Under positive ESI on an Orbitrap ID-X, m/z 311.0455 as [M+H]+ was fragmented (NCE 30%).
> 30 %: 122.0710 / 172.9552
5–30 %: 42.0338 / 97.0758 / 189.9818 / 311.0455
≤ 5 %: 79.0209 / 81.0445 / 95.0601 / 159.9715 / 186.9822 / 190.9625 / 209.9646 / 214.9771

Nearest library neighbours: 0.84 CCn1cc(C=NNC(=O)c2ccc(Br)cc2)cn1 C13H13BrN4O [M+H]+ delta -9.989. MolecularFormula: C13H12Cl2N4O. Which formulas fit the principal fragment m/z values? 172.9552 C7H3Cl2O+, 122.0710 C6H8N3+, 97.0758 C5H9N2+. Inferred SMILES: c1cc(Cl)cc(C(=O)NN=Cc2cn(C)nc2C)c1Cl.
